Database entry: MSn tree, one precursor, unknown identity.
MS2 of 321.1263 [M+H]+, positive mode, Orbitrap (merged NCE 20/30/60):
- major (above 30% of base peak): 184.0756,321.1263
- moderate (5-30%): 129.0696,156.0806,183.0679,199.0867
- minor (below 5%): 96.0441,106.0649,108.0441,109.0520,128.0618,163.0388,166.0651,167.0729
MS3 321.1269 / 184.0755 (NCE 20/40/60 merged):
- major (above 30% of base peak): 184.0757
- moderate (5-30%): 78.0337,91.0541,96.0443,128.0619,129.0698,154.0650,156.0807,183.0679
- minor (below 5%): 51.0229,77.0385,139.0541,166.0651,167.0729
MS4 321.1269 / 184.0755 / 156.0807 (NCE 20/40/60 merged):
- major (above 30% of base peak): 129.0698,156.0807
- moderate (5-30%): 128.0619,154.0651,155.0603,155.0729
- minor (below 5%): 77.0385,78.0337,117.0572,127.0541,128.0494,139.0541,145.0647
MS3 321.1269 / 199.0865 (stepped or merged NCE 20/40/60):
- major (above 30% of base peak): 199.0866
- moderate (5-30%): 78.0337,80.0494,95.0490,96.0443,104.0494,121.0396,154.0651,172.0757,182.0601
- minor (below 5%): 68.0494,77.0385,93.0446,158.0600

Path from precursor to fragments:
C16H21N2O3S+, minus C4H11NO2S gives C12H10NO+, minus CO gives C11H10N+
C16H21N2O3S+, minus C4H10O2S gives C12H11N2O+
Which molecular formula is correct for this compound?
C16H20N2O3S
Elucidated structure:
CCCS(=O)(=O)N(C)Cc1cccnc1Oc1ccccc1
Which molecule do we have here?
N-METHYL-N-[(2-PHENOXYPYRIDIN-3-YL)METHYL]PROPANE-1-SULFONAMIDE
